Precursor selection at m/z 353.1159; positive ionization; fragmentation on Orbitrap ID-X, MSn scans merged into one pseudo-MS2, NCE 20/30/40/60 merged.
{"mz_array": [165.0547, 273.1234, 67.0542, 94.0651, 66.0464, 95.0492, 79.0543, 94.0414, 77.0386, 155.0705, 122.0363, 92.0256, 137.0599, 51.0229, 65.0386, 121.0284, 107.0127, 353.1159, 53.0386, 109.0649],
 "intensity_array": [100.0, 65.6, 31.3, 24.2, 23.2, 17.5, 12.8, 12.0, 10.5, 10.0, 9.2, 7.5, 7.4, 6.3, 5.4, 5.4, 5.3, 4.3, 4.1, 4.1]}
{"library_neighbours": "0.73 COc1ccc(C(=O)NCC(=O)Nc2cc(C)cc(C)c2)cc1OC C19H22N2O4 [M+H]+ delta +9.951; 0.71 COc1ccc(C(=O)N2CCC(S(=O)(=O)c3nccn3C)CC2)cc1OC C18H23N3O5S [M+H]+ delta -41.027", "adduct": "[M+H]+", "formula": "C16H20N2O5S", "fragments": "273.1234 C15H17N2O3+, 95.0492 C6H7O+, 79.0543 C6H7+, 67.0542 C5H7+, 66.0464 C5H6+", "diagnostic_ions": "77.0386 = phenyl", "smiles": "COc1ccc(-c2nc(C3(S(C)(=O)=O)CCCC3)no2)cc1OC"}
